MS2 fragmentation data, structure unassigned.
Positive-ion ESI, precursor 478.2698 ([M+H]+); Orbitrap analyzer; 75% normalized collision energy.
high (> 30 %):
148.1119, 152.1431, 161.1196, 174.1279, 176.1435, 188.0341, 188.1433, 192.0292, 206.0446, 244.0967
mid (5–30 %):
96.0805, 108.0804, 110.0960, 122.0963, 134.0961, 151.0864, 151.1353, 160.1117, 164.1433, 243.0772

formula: C28H35N3O4
class: Organoheterocyclic compounds > Benzopyrans > 1-benzopyrans
smiles: CC1CCN2CC34CC5(C(=O)Nc6c5ccc5c6C(=O)CC(C)(C)O5)C(C)(C)C3CC12C(=O)N4C
